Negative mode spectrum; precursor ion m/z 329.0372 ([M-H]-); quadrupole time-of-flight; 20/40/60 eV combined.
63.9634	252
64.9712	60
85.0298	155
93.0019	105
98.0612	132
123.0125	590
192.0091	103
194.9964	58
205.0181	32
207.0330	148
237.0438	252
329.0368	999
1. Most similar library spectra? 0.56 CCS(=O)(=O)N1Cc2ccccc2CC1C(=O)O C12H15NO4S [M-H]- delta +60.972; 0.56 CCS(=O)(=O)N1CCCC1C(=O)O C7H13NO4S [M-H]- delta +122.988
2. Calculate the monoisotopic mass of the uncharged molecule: 330.0441
3. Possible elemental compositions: C13H15ClN2O4S (+1.1 ppm), C12H15N2O5PS (+1.7 ppm), C9H8F2N8O2S (-4.3 ppm), C12H4F2N8O2 (+5.9 ppm), C9H17Cl2N4O3P (+8.9 ppm); 106 CHNOPSFCl formulas within 10 ppm
4. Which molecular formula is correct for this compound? C13H15ClN2O4S
5. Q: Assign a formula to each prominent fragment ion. 207.0330 C10H8ClN2O-; 205.0181 C10H6ClN2O-; 123.0125 C3H7O3S-; 93.0019 C2H5O2S-; 64.9712 HO2S-; 63.9634 O2S-
6. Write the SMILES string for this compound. o1nc(-c2ccc(Cl)cc2)nc1C(C)S(=O)(=O)CCCO
